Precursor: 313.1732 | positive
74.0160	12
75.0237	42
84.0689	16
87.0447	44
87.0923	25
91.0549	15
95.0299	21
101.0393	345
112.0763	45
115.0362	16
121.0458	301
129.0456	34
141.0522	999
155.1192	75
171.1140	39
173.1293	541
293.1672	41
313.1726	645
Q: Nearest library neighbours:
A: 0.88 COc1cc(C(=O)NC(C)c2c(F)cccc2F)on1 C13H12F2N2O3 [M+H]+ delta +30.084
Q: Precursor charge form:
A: [M+H]+
Q: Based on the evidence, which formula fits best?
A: C16H22F2N2O2
Q: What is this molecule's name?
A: 4-{4-[1-(2,4-difluorophenyl)ethyl]piperazin-1-yl}butanoic acid
Q: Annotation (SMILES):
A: CC(c1ccc(F)cc1F)N1CCN(CCCC(=O)O)CC1
Q: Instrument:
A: Bruker timsTOF Pro 2
Q: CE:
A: stepped 20/40/60 eV
